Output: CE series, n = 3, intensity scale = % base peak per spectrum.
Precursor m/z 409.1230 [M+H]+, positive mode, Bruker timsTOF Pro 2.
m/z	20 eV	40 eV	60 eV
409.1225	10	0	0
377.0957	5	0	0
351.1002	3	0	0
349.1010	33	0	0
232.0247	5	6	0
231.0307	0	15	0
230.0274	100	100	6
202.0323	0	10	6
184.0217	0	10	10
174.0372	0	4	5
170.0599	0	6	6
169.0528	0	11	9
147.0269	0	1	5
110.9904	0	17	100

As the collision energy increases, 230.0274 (C12H8NO2S+) gives way to 110.9904 (C5H3OS+) as the dominant ion.
1. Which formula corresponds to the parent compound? C22H20N2O4S
2. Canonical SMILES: COC(=O)C(Cc1ccccc1)NC(=O)c1cccc(NC(=O)c2cccs2)c1
